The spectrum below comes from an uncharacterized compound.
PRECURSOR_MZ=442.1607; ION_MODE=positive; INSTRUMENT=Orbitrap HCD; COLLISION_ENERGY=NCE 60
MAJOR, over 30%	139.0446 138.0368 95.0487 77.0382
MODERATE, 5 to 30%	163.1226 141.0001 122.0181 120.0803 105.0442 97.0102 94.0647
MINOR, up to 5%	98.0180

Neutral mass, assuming [M+H]+: 442.1607 - 1.0073 = 441.1534 Da.
5 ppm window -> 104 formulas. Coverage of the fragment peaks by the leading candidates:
C14H27N5O9S +1.1 ppm, 100%
C15H23N9O5S -2.0 ppm, 100%
C23H27N3O2S2 -2.4 ppm, 100%
C23H27N3O2S2 and C14H27N5O9S explain the fragments about equally well. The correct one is C23H27N3O2S2 (-2.4 ppm, RDBE 12).
Diagnostic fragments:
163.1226 C10H15N2+, loss of C13H13NO2S2
139.0446 C7H9NS+, loss of C16H19N2O2S
138.0368 C7H8NS+, loss of C16H20N2O2S
122.0181 C7H6S+, loss of C16H22N3O2S
97.0102 C5H5S+, loss of C18H23N3O2S
94.0647 C6H8N+, loss of C17H20N2O2S2
77.0382 C6H5+, loss of C17H23N3O2S2; phenyl
All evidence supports C23H27N3O2S2 with the connectivity CC(NS(=O)(=O)c1ccccc1)C(c1cccs1)N1CCN(c2ccccc2)CC1.
